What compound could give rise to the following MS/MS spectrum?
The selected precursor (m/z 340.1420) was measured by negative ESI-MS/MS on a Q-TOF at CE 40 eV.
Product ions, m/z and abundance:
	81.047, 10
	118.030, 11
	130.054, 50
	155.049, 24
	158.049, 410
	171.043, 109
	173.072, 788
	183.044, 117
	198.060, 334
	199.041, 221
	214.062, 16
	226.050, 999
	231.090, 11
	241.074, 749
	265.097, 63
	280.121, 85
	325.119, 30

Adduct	[M-H]-
Formula	C17H19N5O3
Smiles	c1(-c2cc(-c3nc(C(C)(C)NC(C)=O)no3)[nH]n2)cccc(OC)c1
